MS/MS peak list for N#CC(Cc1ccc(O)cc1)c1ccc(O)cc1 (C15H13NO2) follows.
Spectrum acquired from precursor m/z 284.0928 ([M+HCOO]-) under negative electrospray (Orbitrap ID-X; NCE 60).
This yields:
44.998 33
131.037 100 C8H5NO-
132.045 80 C8H6NO-
210.068 48
211.076 21 C14H11O2-
